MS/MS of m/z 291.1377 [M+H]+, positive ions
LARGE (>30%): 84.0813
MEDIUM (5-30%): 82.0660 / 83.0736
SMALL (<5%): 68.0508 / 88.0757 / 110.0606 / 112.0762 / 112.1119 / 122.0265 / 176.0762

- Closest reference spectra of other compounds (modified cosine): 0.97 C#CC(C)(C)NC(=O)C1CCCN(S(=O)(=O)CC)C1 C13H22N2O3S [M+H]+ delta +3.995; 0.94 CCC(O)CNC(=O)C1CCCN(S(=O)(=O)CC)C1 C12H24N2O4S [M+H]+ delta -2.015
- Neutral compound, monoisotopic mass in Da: 290.1300
- Top-ranked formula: C12H22N2O4S
- For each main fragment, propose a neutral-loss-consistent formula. 84.0813 C5H10N+, 83.0736 C5H9N+, 82.0660 C5H8N+
- Diagnostic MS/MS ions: 84.0813 = tetrahydropyridinium (piperidine type)
- Assigned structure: CCS(=O)(=O)N1CCCC(C(=O)NC2CC(O)C2)C1
- Name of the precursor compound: 1-(ethanesulfonyl)-N-[(1s,3s)-3-hydroxycyclobutyl]piperidine-3-carboxamide
- Instrument: Bruker timsTOF Pro 2
- CE: 60 eV
- CCS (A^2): 162.7
